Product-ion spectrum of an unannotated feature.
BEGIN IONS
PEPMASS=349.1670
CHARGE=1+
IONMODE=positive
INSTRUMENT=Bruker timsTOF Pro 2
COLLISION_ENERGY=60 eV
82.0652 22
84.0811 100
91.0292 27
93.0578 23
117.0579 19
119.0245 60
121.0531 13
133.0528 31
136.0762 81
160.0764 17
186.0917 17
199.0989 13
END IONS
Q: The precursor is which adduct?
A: [M+H]+
Q: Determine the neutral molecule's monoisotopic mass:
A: 348.1586
Q: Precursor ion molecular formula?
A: C20H21N4O2+
Q: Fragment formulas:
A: 119.0245 C6H3N2O+, 91.0292 C5H3N2+, 84.0811 C5H10N+
Q: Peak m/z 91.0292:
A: C5H3N2+
Q: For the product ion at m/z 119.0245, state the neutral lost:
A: C14H18N2O
Q: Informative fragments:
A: 84.0811 = tetrahydropyridinium (piperidine type)
Q: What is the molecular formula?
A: C20H20N4O2
Q: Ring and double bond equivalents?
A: 13
Q: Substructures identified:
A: amide, methoxy, nitrile, benzene ring, indole, piperidine
Q: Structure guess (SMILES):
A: COc1ccc2[nH]cc(C3CCN(C(=O)c4cc(C#N)c[nH]4)CC3)c2c1
